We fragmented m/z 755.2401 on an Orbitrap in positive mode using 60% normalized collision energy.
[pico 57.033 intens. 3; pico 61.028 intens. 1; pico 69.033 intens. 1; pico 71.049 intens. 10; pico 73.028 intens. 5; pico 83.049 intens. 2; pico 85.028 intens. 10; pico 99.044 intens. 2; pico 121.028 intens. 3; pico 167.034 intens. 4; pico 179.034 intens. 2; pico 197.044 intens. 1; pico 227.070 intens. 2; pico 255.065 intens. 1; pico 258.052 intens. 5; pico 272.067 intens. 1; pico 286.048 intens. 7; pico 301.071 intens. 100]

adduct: [M+H]+
formula: C34H42O19
fragments: 301.071 C16H13O6+, 286.048 C15H10O6+, 258.052 C14H10O5+, 167.034 C8H7O4+, 85.028 C4H5O2+, 73.028 C3H5O2+, 71.049 C4H7O+
np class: Shikimates and Phenylpropanoids; Flavonoids
smiles: C1(Oc2c(-c3ccc(O)cc3)oc3cc(OC)cc(O)c3c2=O)OC(COC2OC(C)C(O)C(OC3OC(C)C(O)C(O)C3O)C2O)C(O)C(O)C1O
name: Catharticin
reported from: Rhamnus thymifolius, Rhamnus disperma, Rhamnus cathartica
